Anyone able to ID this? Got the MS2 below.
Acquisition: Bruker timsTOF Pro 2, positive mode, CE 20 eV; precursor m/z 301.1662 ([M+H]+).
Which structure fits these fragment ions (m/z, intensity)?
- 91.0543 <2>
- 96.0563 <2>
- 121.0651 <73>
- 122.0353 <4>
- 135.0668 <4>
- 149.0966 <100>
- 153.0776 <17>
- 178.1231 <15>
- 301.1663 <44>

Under [M+H]+, neutral M equals 301.1662 - 1.0073 = 300.1589 Da.
Taking C16H20N4O2 from the 27 candidates at 10 ppm (+1.0 ppm error, RDBE 9).
With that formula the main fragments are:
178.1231 C11H16NO+, loss of C5H5N3O
153.0776 C6H9N4O+, loss of C10H12O
149.0966 C10H13O+, loss of C6H8N4O
135.0668 C6H7N4+, loss of C10H14O2
121.0651 C8H9O+, loss of C8H12N4O
Annotated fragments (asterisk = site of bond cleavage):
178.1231 *N(C)C(C)Cc1ccccc1OC
153.0776 *N(C)C(=O)c1nccnc1N
149.0966 *C(C)Cc1ccccc1OC
121.0651 *Cc1ccccc1OC
We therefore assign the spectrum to c1cccc(OC)c1CC(C)N(C)C(=O)c1nccnc1N, a compound of formula C16H20N4O2.
